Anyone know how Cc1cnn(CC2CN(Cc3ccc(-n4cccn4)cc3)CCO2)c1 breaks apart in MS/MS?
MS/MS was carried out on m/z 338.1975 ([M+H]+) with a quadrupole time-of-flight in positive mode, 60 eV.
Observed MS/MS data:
# intense, over 30%
103.055 [C8H7+],128.062 [C10H8+],130.065 [C9H8N+],157.076 [C10H9N2+]
# moderate, 5 to 30%
77.039 [C6H5+],89.039 [C7H5+],90.047 [C7H6+],127.055 [C10H7+]
Collision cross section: 183.5
